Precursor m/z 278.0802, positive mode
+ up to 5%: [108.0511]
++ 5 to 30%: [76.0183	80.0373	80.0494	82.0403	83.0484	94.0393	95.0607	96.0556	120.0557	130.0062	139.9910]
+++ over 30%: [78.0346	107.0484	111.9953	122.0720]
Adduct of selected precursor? [M+H]+. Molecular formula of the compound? C12H12ClN5O. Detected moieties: amide; pyridine; aryl chloride. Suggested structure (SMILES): O=C(NC1(c2nnc[nH]2)CCC1)c1ccc(Cl)cn1. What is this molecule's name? 5-chloro-N-[1-(4H-1,2,4-triazol-3-yl)cyclobutyl]pyridine-2-carboxamide. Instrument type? Bruker timsTOF Pro 2. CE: 60 eV. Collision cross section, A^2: 162.9.
